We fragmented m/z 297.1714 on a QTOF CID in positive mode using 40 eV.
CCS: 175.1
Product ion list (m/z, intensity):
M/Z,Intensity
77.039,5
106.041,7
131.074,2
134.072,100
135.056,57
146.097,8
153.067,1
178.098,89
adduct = [M+H]+
formula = C17H20N4O
smiles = O=C(NCCN1CCc2ccccc21)c1cc(C2CC2)[nH]n1
name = 5-cyclopropyl-N-[2-(2,3-dihydro-1H-indol-1-yl)ethyl]-1H-pyrazole-3-carboxamide
